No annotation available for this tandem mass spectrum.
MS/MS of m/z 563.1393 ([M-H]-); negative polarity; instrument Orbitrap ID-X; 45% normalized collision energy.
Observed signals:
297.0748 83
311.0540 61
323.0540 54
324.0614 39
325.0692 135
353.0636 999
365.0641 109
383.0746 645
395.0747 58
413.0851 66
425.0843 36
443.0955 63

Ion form [M-H]-; neutral M computed as 563.1393 + 1.0073 = 564.1466.
Formula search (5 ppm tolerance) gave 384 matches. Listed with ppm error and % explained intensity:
C23H20N10O8 0.0 ppm, 100%
C27H29FO10S +0.1 ppm, 100%
C29H26F2N4O2S2 +0.1 ppm, 100%
C25H23F3N4O8 -0.4 ppm, 100%
C26H28O14 -2.4 ppm, 100%
Candidate C26H28O14 preferred (-2.4 ppm, RDBE 13); candidates such as C23H20N10O8 achieve the same coverage only with more heteroatom kinds.
Subformula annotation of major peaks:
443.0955 C22H19O10-, loss of C4H8O4
413.0851 C21H17O9-, loss of C5H10O5
383.0746 C20H15O8-, loss of a hexose (C6H12O6)
365.0641 C20H13O7-, loss of C6H14O7
325.0692 C18H13O6-, loss of C8H14O8
311.0540 C17H11O6-, loss of C9H16O8
297.0748 C17H13O5-, loss of C9H14O9
Where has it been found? Passiflora incarnata, Vicia faba, Vitex polygama, Trigonella foenum-graecum, among others
It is Corymboside, C26H28O14; SMILES string O=c1cc(-c2ccc(O)cc2)oc2c(C3OC(CO)C(O)C(O)C3O)c(O)c(C3OCC(O)C(O)C3O)c(O)c12.
